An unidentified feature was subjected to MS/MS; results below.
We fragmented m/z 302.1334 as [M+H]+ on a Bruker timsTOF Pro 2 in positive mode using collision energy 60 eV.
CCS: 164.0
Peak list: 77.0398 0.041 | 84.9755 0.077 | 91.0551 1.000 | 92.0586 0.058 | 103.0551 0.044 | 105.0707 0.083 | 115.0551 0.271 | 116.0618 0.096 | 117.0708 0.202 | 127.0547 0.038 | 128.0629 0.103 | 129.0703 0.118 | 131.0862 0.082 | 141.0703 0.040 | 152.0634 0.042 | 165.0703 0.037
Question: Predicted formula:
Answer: C16H19N3OS
Question: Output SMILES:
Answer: CCC(c1ccccc1)C1CCCN1C(=O)c1csnn1
